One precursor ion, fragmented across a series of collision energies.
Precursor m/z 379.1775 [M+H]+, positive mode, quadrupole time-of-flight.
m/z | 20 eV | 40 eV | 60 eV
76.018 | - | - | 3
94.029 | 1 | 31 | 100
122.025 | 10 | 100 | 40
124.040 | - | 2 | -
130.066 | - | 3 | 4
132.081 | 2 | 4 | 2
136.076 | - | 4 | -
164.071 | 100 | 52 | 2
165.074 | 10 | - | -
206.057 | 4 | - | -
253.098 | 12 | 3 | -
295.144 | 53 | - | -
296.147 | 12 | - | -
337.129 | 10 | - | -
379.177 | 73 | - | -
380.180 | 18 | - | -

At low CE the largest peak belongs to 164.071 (C9H10NO2+); by high CE, 94.029 (C5H4NO+) is largest.
Identify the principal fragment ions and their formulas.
337.129 C18H17N4O3+, 295.144 C18H19N2O2+, 253.098 C15H13N2O2+, 164.071 C9H10NO2+, 122.025 C6H4NO2+, 94.029 C5H4NO+
State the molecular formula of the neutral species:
C21H22N4O3
Structure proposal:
Cc1nnc(C2Cc3ccccc3CN2C(=O)c2cncc(OC(C)C)c2)o1
